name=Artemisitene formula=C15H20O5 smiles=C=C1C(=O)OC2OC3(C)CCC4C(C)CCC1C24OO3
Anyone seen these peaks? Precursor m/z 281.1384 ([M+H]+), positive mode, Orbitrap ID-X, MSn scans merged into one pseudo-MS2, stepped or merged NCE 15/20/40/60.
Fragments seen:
```text
43.0177 (0.52) C2H3O+
79.0539 (0.27) C6H7+
91.0539 (1.00)
93.0696 (0.33) C7H9+
95.0488 (0.26) C6H7O+
105.0695 (0.37) C8H9+
128.0618 (0.25) C10H8+
129.0695 (0.22) C10H9+
131.0853 (0.38) C10H11+
159.0802 (0.39) C11H11O+
171.1166 (0.27) C13H15+
175.1115 (0.22) C12H15O+
177.0908 (0.36) C11H13O2+
187.0751 (0.24) C12H11O2+
199.1116 (0.58) C14H15O+
203.1067 (0.24) C13H15O2+
217.1223 (0.50) C14H17O2+
227.1067 (0.31) C15H15O2+
245.1172 (0.72) C15H17O3+
263.1278 (0.45) C15H19O4+
```
